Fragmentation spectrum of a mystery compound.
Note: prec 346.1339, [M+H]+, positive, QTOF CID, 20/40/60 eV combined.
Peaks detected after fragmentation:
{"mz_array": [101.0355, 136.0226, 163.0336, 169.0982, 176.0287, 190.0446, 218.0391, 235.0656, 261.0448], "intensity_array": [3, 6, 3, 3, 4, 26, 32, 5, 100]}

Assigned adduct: [M+H]+. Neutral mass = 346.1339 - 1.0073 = 345.1266 Da.
67 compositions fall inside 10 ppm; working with C16H19N5O2S (+2.0 ppm; RDBE 10).
Can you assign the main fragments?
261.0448 C11H9N4O2S+, loss of C5H11N
235.0656 C10H11N4OS+, loss of C6H9NO
218.0391 C10H8N3OS+, loss of C6H12N2O
190.0446 C9H8N3S+, loss of C7H12N2O2
176.0287 C8H6N3S+, loss of C8H14N2O2
These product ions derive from O=C(CSc1nncn1-c1ccccc1)NC(=O)NC1CCCC1, molecular formula C16H19N5O2S.
